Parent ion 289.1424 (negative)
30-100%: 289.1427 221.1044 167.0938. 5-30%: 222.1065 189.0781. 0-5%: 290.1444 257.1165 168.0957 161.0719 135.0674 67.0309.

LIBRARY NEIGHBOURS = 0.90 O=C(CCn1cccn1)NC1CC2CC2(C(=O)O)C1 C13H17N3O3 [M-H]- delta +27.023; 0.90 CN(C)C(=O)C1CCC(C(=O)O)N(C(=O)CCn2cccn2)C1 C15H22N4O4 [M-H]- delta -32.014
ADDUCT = [M-H]-
NEUTRAL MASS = 290.1491
FORMULA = C13H18N6O2
FRAGMENTS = 221.1044 C10H13N4O2-; 189.0781 C9H9N4O-; 167.0938 C7H11N4O-
SMILES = COC1CN(C(=O)CCn2cccn2)CC1c1c[nH]nn1
INSTRUMENT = Bruker timsTOF Pro 2
COLLISION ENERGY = 20 eV
CCS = 168.3
